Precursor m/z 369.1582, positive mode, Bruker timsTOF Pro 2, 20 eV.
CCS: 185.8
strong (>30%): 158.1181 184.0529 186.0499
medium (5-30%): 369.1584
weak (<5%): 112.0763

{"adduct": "[M+H]+", "neutral_mass": "368.1503", "candidate_formulas": "C18H25ClN2O4 (+1.7 ppm), C14H26F2N4OS2 (-1.9 ppm), C21H24ClF3 (-2.6 ppm), C18H26Cl2N4 (-6.9 ppm); 82 CHNOPSFCl formulas within 10 ppm", "formula": "C18H25ClN2O4", "fragments": "184.0529 C9H11ClNO+; 158.1181 C8H16NO2+", "groups": "ester, amide, methoxy, aniline nitrogen, benzene ring, piperidine, aryl chloride", "smiles": "C1CN(C(=O)C(C)Nc2cc(Cl)ccc2OC)CCC1C(=O)OCC"}
